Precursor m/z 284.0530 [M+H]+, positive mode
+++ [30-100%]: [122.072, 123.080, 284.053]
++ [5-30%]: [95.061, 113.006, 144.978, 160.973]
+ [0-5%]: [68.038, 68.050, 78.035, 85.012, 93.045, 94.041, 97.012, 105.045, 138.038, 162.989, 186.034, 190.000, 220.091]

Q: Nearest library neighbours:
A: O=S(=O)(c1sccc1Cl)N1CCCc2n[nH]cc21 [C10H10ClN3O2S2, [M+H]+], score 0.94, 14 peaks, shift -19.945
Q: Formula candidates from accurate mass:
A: C11H13N3O2S2 (+2.8 ppm), C8H9ClF3N5O (+3.4 ppm), C11H7F6NO (+9.0 ppm); 46 CHNOPSFCl formulas within 10 ppm
Q: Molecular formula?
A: C11H13N3O2S2
Q: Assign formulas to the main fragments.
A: 160.973 C5H5O2S2+, 144.978 C5H5OS2+, 122.072 C6H8N3+, 105.045 C6H5N2+, 97.012 C5H5S+, 95.061 C5H7N2+, 85.012 C4H5S+
Q: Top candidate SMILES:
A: Cc1csc(S(=O)(=O)N2CCCc3n[nH]cc32)c1
Q: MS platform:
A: Bruker timsTOF Pro 2
Q: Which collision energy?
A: 20/40/60 eV combined
Q: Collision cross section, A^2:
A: 164.4
